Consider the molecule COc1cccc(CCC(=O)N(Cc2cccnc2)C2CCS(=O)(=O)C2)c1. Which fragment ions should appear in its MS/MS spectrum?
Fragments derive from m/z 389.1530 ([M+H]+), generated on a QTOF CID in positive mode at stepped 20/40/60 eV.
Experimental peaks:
77.039 [3], 79.055 [3], 91.055 [5], 92.050 [36], 94.066 [8], 103.055 [3], 105.070 [8], 107.062 [4], 121.065 [34], 134.074 [5], 135.081 [33], 163.076 [11], 227.085 [35], 389.154 [100]
Collision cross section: 185.1
